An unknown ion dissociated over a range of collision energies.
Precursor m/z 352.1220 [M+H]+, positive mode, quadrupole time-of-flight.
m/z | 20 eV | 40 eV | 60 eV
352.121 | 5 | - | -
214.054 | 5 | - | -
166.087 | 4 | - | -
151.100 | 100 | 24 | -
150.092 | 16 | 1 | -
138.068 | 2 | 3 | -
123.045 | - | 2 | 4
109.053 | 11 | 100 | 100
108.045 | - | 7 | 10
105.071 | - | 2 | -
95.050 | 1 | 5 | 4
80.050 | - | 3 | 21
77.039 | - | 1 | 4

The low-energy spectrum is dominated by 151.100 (C9H13NO+), the high-energy spectrum by 109.053 (C6H7NO+).
{"fragments": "151.100 C9H13NO+, 150.092 C9H12NO+, 109.053 C6H7NO+, 108.045 C6H6NO+, 80.050 C5H6N+", "formula": "C17H21NO5S", "smiles": "CCCOc1ccccc1NS(=O)(=O)c1cc(OC)ccc1OC"}
